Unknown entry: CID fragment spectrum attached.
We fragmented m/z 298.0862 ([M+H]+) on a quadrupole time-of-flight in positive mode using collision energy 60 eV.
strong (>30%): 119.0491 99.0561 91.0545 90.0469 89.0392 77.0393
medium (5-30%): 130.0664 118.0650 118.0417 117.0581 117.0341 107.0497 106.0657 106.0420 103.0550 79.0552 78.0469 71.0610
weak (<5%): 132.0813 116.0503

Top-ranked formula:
C12H15N3O4S
Annotated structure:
Cc1ccc(S(=O)(=O)N2CCNC(=O)C2)cc1C(N)=O
Annotated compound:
2-methyl-5-[(3-oxopiperazin-1-yl)sulfonyl]benzamide
